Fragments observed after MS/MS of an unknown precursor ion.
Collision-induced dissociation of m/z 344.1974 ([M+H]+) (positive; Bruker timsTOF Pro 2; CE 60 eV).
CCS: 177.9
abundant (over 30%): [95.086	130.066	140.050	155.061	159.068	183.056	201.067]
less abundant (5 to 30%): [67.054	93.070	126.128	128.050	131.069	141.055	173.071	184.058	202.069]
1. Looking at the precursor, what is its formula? C19H26N3O3+
2. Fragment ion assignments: 201.067 C11H9N2O2+, 183.056 C11H7N2O+, 159.068 C10H9NO+, 155.061 C10H7N2+, 140.050 C10H6N+, 130.066 C9H8N+, 95.086 C7H11+, 67.054 C5H7+
3. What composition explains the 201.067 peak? C11H9N2O2+
4. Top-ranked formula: C19H25N3O3
5. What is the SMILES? CN(CC1CCCCC1O)C(=O)NCc1cc(=O)[nH]c2ccccc12
